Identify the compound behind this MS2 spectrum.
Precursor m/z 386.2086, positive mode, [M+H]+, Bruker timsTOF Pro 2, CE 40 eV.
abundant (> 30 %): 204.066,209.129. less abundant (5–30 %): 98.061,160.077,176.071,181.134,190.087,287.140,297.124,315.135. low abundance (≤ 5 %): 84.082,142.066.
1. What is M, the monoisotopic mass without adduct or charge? 385.2002
2. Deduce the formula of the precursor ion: C21H28N3O4+
3. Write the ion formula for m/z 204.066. C11H10NO3+
4. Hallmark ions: 84.082 = tetrahydropyridinium (piperidine type)
5. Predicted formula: C21H27N3O4
6. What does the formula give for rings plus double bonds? 10
7. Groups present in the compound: carboxylic acid; amide; urea; benzene ring; piperidine; pyrrolidine
8. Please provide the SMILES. O=C(O)c1cccc2c1CN(C(=O)C1CCCN(C(=O)N3CCCC3)C1)CC2
